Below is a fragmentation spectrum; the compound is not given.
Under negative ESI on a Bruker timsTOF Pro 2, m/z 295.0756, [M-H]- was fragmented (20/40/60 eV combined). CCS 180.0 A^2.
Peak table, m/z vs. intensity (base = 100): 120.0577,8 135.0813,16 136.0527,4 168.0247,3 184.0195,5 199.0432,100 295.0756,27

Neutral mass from [M-H]-: 295.0756 + 1.0073 = 296.0829 Da.
Even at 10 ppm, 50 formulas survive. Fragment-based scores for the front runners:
C13H16N2O4S -0.7 ppm, 100%
C8H17ClN6O2S +2.2 ppm, 100%
C8H11F3N6O3 -5.4 ppm, 100%
C11H21O5PS -6.3 ppm, 100%
C12H21ClO4S -6.9 ppm, 100%
Coverage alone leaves C13H16N2O4S and C8H11F3N6O3 tied. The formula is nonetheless C13H16N2O4S (-0.7 ppm, RDBE 7).
Subformula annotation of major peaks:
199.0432 C9H11O3S-, loss of C4H4N2O
184.0195 C8H8O3S-, loss of C5H7N2O
135.0813 C9H11O-, loss of C4H4N2O3S
120.0577 C8H8O-, loss of C5H7N2O3S
Putative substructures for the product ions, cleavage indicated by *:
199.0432 *S(=O)(=O)c1cc(C)c(OC)cc1C
135.0813 *c1cc(C)c(OC)cc1C
Assigned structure COc1cc(C)c(S(=O)(=O)Nc2nocc2C)cc1C; molecular formula C13H16N2O4S.
